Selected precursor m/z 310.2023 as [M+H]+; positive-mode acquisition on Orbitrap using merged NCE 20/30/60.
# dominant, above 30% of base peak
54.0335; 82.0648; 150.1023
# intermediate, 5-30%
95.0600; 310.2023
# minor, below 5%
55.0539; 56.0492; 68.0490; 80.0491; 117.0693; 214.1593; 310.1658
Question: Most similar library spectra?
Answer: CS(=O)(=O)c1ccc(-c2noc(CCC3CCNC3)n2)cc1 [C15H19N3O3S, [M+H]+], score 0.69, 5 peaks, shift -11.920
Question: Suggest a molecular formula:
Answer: C18H23N5
Question: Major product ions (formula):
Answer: 150.1023 C8H12N3+; 95.0600 C5H7N2+; 82.0648 C5H8N+; 80.0491 C5H6N+; 54.0335 C3H4N+
Question: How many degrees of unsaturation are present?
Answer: 10
Question: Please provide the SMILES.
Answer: CC(C)c1nc2ccccc2n1C1CN(CCn2cccn2)C1
